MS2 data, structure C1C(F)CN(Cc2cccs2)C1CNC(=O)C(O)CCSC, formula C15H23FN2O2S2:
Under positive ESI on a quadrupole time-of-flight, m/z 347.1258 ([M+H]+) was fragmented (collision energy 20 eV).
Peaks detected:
intense: 347.1262 [C15H24FN2O2S2+] 203.1198 [C9H16FN2O2+] 97.0114
moderate: 263.1228 [C11H20FN2O2S+] 102.0558 [C4H8NO2+]
faint: 249.1073 [C10H18FN2O2S+] 99.0074
CCS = 178.4
